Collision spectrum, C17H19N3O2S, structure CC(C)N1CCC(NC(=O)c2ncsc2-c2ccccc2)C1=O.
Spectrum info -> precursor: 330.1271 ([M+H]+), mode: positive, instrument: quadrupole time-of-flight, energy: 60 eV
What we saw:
Big peaks, 30-100%: 188.0169 [C10H6NOS+], 133.0118, 89.0391. Mid-size peaks, 5-30%: 161.0067, 160.0230 [C9H6NS+], 127.0424, 116.0508. Small peaks, 0-5%: 155.0608, 121.0096, 84.0444 [C4H6NO+].
